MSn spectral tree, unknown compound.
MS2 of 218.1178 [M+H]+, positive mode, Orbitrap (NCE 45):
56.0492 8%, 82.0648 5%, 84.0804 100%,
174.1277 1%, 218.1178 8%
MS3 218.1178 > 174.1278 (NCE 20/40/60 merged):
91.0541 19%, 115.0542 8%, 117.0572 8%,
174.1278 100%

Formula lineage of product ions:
C13H16NO2+ -(CO2)-> C12H16N+
Formula: C13H15NO2
Class: Organoheterocyclic compounds > Indolizidines
Np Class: Alkaloids > Lysine alkaloids
Smiles: O=C1C=C2C=CC3CC2(O1)C1CCCCN31
Reported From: Flueggea suffruticosa, Flueggea virosa, Margaritaria indica, among others
